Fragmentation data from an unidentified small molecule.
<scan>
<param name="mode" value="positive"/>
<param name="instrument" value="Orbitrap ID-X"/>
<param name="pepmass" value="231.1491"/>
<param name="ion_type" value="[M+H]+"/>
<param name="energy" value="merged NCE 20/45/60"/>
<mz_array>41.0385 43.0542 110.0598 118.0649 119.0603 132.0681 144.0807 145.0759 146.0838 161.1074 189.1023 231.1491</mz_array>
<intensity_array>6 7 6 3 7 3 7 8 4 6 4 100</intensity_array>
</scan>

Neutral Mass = 230.1419
Precursor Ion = C14H19N2O+
Fragments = 161.1074 C10H13N2+, 145.0759 C9H9N2+, 144.0807 C10H10N+, 119.0603 C7H7N2+, 43.0542 C3H7+
Formula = C14H18N2O
Rdbe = 7
Class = Pyrazolopyridines
Groups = ketone; pyridine; pyrazole
Name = ibudilast
Smiles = CC(C)C(=O)c1c(C(C)C)nn2ccccc12
